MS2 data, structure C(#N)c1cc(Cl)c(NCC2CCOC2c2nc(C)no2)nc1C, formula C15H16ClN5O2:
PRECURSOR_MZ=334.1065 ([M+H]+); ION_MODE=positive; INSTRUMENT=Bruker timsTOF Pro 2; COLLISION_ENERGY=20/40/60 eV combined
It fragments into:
83.050   89 "C5H7O+"
97.029   28
98.061   21 "C5H8NO+"
106.053   22 "C6H6N2+"
114.056   63
117.045   25 "C7H5N2+"
123.995   74 "C6H3ClN+"
126.056   99 "C6H8NO2+"
139.088   31 "C7H11N2O+"
144.056   21 "C8H6N3+"
151.006   81 "C7H4ClN2+"
153.022   24 "C7H6ClN2+"
155.083   54 "C7H11N2O2+"
167.082   55 "C8H11N2O2+"
180.033   1000 "C8H7ClN3+"
250.074   46 "C12H13ClN3O+"
278.069   34 "C13H13ClN3O2+"
334.107   300 "C15H17ClN5O2+"
CCS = 172.0
